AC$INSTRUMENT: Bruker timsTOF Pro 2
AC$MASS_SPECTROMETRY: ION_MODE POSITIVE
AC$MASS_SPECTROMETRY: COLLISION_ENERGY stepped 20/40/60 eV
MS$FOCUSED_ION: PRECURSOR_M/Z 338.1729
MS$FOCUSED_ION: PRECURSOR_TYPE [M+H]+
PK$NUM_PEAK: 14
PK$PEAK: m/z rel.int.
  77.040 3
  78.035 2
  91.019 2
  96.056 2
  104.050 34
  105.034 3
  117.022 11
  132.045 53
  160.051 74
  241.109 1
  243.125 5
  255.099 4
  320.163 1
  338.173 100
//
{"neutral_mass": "337.1651", "precursor_ion": "C17H20N7O+", "fragments": "243.125 C13H15N4O+; 160.051 C8H6N3O+; 105.034 C7H5O+", "diagnostic_ions": "105.034 = benzoyl, 77.040 = phenyl", "formula": "C17H19N7O", "rdbe": "12", "groups": "amide, aniline nitrogen, benzene ring, piperidine", "smiles": "Cn1nnc2cc(C(=O)N3CCC(Nc4cccnn4)CC3)ccc21", "name": "N-[1-(1-methyl-1H-1,2,3-benzotriazole-5-carbonyl)piperidin-4-yl]pyridazin-3-amine"}
